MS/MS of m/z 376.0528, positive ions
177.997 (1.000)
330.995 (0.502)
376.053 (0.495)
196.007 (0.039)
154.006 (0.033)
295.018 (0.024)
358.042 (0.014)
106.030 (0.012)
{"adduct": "[M+H]+", "candidate_formulas": "C24H10NO2P (+1.6 ppm), C17H14ClN3O3S (+2.9 ppm), C12H12ClF2N7OS (-6.8 ppm), C10H19ClN3O6PS (+9.2 ppm); 164 CHNOPSFCl formulas within 10 ppm", "formula": "C17H14ClN3O3S", "fragments": "330.995 C15H8ClN2O3S+, 177.997 C8H4NO2S+, 154.006 C7H5ClNO+", "neutral_losses": "C2H7N (dimethylamine or ethylamine) to 330.995", "smiles": "CN(C)C(=O)c1ccc(Cl)c(NC(=O)c2csc(-c3ccco3)n2)c1", "instrument": "Bruker timsTOF Pro 2", "collision_energy": "20 eV", "ccs": "189.5"}
